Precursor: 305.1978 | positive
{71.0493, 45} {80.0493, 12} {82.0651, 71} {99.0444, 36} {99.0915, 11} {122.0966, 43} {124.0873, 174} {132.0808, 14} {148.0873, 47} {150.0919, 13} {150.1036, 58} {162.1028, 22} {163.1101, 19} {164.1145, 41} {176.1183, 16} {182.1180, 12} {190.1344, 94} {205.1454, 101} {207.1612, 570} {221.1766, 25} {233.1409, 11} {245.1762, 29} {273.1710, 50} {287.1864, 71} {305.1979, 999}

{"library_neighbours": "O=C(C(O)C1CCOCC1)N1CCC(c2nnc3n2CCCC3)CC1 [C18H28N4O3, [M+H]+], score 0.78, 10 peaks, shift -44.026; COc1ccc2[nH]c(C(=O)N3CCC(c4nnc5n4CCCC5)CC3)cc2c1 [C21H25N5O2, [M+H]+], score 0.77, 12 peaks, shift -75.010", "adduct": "[M+H]+", "neutral_mass": "304.1899", "candidate_formulas": "C13H25FN4O3 (-1.8 ppm), C16H24N4O2 (+2.0 ppm), C11H24F4N4O (+6.2 ppm), C13H28N4O2S (-9.1 ppm); 12 CHNOPSFCl formulas within 10 ppm", "formula": "C16H24N4O2", "rdbe": "7", "smiles": "COC1CC1C(=O)N1CCC(c2nnc3n2CCCC3)CC1", "instrument": "Bruker timsTOF Pro 2", "collision_energy": "stepped 20/40/60 eV", "ccs": "170.6"}
